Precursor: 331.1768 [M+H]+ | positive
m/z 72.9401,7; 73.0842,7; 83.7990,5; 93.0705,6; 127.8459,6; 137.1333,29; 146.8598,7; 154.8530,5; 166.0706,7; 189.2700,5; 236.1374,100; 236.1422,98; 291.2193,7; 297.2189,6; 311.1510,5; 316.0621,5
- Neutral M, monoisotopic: 330.1692
- What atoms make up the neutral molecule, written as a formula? C17H22N4O3
- Resolved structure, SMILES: CCc1cc(C(=O)N2CC(OC)CC2COc2cccnc2)[nH]n1
- Instrument: Bruker timsTOF Pro 2
- Which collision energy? 20 eV
- CCS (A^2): 200.5
